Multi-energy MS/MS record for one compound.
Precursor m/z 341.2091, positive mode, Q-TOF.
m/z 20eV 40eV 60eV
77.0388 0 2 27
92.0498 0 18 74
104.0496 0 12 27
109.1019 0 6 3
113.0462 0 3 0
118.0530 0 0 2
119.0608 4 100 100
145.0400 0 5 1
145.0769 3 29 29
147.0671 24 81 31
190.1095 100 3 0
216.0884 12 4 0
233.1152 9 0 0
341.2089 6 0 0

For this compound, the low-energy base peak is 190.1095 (C9H12N5+) and the high-energy base peak is 119.0608 (C7H7N2+).
Question: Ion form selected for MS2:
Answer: [M+H]+
Question: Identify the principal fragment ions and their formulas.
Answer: 216.0884 C10H10N5O+, 190.1095 C9H12N5+, 147.0671 C7H7N4+, 119.0608 C7H7N2+, 104.0496 C7H6N+, 92.0498 C6H6N+, 77.0388 C6H5+
Question: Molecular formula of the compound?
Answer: C18H24N6O
Question: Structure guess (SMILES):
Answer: CC(NC(=O)NCCC1=CCCCC1)c1nnnn1-c1ccccc1
